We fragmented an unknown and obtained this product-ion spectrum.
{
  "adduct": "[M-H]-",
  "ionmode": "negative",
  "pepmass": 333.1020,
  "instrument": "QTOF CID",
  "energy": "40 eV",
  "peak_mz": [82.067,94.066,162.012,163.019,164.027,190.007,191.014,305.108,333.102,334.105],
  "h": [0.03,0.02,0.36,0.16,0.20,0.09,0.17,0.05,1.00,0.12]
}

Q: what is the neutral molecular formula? C17H19ClN2O3
Identify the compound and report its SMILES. O=C(Cc1c[nH]c2ccc(Cl)cc12)N1CCOC2(CCOC2)C1
